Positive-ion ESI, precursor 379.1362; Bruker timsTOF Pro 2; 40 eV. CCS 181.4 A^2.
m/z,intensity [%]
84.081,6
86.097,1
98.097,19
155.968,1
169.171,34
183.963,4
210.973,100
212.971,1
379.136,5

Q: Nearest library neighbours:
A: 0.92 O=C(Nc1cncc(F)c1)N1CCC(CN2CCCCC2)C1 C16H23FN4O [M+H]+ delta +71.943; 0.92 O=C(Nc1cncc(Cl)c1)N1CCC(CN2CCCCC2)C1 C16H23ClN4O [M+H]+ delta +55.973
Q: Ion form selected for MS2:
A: [M+H]+
Q: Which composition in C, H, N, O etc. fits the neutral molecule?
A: C18H23ClN4OS
Q: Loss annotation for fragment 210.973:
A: C10H20N2
Q: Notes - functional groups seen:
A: amide, tertiary amine, piperidine, pyrrolidine, thiophene, pyrazole, aryl chloride
Q: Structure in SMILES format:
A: O=C(c1c[nH]nc1-c1ccc(Cl)s1)N1CCC(CN2CCCCC2)C1
